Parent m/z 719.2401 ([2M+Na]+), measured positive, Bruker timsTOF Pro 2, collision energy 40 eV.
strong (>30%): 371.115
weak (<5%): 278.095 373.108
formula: C16H20N4O3S
